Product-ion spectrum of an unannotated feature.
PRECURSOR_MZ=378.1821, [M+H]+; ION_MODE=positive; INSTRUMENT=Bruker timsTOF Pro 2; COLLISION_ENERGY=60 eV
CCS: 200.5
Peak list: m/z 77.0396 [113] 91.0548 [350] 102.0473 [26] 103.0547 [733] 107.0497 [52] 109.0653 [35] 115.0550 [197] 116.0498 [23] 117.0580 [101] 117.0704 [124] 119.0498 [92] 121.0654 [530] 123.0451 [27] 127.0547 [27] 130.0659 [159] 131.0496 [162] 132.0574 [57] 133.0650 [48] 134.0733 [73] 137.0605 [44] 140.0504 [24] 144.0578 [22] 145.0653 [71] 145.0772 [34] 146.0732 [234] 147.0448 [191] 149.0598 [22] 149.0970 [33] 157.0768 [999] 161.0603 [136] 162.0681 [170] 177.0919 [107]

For [M+H]+ the neutral molecule weighs 378.1821 - 1.0073 = 377.1748.
Within 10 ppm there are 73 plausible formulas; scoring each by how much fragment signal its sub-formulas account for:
C19H24FN3O4 -0.7 ppm, 100%
C22H23N3O3 +2.3 ppm, 100%
C12H21F2N9O3 +3.4 ppm, 100%
C17H24ClN7O +4.6 ppm, 100%
Fragment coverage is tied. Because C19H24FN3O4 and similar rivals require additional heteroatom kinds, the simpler C22H23N3O3 is chosen (+2.3 ppm; RDBE 13).
Breaking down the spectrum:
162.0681 C8H8N3O+, loss of C14H16O2
157.0768 C10H9N2+, loss of C12H15NO3
147.0448 C9H7O2+, loss of C13H17N3O
146.0732 C8H8N3+, loss of C14H16O3
131.0496 C9H7O+, loss of C13H17N3O2
121.0654 C8H9O+, loss of C14H15N3O2
115.0550 C9H7+, loss of C13H17N3O3
103.0547 C8H7+, loss of C14H17N3O3
91.0548 C7H7+, loss of C15H17N3O3; benzyl/tropylium
The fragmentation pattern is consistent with COc1ccc(OC)c(C2CC2C(=O)NCc2ncc(-c3ccccc3)[nH]2)c1, formula C22H23N3O3.
